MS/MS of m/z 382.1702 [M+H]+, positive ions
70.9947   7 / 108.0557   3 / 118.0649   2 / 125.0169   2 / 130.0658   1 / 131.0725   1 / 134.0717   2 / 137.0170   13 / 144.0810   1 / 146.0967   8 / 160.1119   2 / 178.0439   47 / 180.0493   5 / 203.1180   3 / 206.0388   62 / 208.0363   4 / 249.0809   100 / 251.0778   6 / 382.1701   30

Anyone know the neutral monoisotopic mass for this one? 381.1623. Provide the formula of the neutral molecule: C20H23N5OS. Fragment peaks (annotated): 249.0809 C11H13N4OS+, 206.0388 C9H8N3OS+, 178.0439 C8H8N3S+, 146.0967 C10H12N+, 137.0170 C6H5N2S+. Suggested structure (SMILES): Cc1nc(-c2cnn(C)c2)sc1C(=O)NCCN1c2ccccc2CC1C. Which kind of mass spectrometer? Bruker timsTOF Pro 2. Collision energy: 20/40/60 eV combined. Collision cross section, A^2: 198.5.
